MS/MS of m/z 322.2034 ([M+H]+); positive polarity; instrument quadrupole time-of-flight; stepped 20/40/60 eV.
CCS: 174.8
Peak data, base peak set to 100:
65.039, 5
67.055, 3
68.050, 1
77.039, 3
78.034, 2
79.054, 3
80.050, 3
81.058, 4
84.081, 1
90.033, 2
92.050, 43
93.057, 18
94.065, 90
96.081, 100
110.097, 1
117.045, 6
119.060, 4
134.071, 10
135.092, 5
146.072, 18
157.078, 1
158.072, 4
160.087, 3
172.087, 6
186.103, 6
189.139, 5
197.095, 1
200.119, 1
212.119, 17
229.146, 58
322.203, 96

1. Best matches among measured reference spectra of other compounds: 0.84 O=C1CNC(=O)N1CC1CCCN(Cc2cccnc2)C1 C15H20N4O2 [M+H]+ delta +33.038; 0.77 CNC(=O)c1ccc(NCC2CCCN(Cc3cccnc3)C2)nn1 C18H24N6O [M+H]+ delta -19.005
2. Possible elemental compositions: C16H24FN5O (-1.1 ppm), C19H23N5 (+2.4 ppm), C11H27N7O2S (+4.5 ppm), C16H29F2NOS (+7.3 ppm); 17 CHNOPSFCl formulas within 10 ppm
3. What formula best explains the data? C19H23N5
4. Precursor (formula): C19H24N5+
5. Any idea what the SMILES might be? c1(C#N)c(C)ccnc1NCC1CCCN(Cc2cccnc2)C1
6. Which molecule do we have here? 4-methyl-2-[({1-[(pyridin-3-yl)methyl]piperidin-3-yl}methyl)amino]pyridine-3-carbonitrile
